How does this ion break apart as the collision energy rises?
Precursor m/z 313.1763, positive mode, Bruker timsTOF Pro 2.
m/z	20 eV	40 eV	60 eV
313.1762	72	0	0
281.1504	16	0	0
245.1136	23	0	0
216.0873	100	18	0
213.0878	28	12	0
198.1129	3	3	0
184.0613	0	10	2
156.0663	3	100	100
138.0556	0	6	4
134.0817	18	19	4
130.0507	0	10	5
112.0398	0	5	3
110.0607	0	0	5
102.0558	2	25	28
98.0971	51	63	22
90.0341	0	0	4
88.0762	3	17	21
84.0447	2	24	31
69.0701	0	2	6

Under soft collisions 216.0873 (C9H14NO5+) leads; under hard collisions 156.0663 (C7H10NO3+) leads.
ADDUCT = [M+H]+
FORMULA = C15H24N2O5
NAME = 2-[1-(1-cyclopentyl-5-oxopyrrolidin-3-yl)-N-(2-methoxyethyl)formamido]acetic acid
SMILES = COCCN(CC(=O)O)C(=O)C1CC(=O)N(C2CCCC2)C1
